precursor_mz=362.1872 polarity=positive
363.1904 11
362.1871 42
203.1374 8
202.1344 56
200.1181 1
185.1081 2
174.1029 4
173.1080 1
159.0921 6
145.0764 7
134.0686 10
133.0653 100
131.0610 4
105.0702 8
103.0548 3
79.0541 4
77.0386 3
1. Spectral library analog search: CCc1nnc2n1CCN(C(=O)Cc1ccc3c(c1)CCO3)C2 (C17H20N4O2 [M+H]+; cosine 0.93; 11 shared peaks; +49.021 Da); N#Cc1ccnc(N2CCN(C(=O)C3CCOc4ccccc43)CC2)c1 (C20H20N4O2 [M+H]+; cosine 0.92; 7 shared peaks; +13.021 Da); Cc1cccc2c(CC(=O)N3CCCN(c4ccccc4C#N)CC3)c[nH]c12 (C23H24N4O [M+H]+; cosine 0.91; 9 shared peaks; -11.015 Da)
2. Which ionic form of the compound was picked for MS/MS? [M+H]+
3. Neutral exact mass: 361.1790
4. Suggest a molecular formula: C22H23N3O2
5. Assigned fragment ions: 202.1344 C12H16N3+; 133.0653 C9H9O+; 105.0702 C8H9+
6. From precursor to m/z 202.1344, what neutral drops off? C10H8O2
7. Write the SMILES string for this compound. N#Cc1ccccc1N1CCCN(C(=O)Cc2ccc3c(c2)CCO3)CC1
8. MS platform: Bruker timsTOF Pro 2
9. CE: 20/40/60 eV combined
10. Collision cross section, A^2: 187.3
